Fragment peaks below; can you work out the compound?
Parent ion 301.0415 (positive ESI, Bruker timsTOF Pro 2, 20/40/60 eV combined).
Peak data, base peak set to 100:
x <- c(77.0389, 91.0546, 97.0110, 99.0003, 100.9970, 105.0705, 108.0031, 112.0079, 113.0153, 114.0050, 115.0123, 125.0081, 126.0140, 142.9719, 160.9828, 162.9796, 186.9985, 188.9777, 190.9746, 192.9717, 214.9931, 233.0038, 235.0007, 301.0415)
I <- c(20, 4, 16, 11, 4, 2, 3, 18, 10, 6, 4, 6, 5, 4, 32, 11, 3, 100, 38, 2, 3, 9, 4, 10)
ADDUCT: [M+H]+
PRECURSOR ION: C12H14ClN2O3S+
FRAGMENTS: 233.0038 C9H10ClO3S+; 188.9777 C7H6ClO2S+; 160.9828 C6H6ClOS+; 113.0153 C6H6Cl+; 77.0389 C6H5+
DIAGNOSTIC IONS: 77.0389 = phenyl
FORMULA: C12H13ClN2O3S
SMILES: CCOc1cc(C)c(Cl)cc1S(=O)(=O)n1ccnc1
